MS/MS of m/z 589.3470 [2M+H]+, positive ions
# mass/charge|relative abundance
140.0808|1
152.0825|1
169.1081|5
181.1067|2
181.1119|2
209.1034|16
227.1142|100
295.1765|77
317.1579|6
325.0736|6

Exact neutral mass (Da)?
294.1692
Which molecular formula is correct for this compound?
C14H22N4O3
Label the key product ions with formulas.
295.1765 C14H23N4O3+; 227.1142 C9H15N4O3+; 209.1034 C9H13N4O2+; 169.1081 C7H13N4O+
Note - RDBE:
6
Give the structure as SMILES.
O=C(COC1CCCC1)N1CCCC(c2nc(=O)[nH][nH]2)C1
Can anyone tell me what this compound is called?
5-{1-[2-(cyclopentyloxy)acetyl]piperidin-3-yl}-2,3-dihydro-1H-1,2,4-triazol-3-one
MS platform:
Bruker timsTOF Pro 2
Which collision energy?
stepped 20/40/60 eV
Collision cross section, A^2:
233.5
